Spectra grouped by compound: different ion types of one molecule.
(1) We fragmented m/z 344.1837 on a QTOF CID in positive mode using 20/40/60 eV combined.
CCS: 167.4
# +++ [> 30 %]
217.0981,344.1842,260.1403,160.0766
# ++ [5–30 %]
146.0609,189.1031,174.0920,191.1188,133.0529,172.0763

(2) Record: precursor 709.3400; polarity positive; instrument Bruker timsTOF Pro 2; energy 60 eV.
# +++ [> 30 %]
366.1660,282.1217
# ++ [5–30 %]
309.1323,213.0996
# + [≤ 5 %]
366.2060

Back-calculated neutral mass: 343.1764 from 344.1837 as [M+H]+, 343.1754 from 709.3400 as [2M+Na]+.
Formula: C16H21N7O2
Fragments: from the [2M+Na]+ precursor, 366.1660 C16H21N7NaO2+; 282.1217 C14H17N3NaO2+; 213.0996 C11H14N2NaO+
Smiles: c1ccc2n(c1=O)CC1CC2CN(C(=O)NC(C)c2nnnn2C)C1
